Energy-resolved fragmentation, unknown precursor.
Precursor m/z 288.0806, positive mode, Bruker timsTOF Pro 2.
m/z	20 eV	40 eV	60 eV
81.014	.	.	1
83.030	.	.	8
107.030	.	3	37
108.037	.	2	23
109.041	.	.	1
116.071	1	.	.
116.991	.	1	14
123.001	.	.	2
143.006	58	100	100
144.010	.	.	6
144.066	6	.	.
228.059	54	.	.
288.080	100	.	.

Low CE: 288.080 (C13H16ClFNO3+) most intense. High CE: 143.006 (C7H5ClF+) most intense.
- What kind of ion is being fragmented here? [M+H]+
- Fragment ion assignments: 228.059 C11H12ClFNO+, 143.006 C7H5ClF+, 108.037 C7H5F+, 107.030 C7H4F+
- From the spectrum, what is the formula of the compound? C13H15ClFNO3
- Suggested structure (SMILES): COC(=O)C1CN(Cc2cc(F)ccc2Cl)CCO1
